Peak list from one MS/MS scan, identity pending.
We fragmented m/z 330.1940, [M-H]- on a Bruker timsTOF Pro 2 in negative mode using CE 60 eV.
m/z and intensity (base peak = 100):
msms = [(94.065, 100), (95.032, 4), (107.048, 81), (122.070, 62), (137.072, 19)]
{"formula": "C17H25N5O2", "smiles": "CCc1nc(C(C)NC(=O)c2cc(C)n(C3CCOC3)c2C)n[nH]1"}
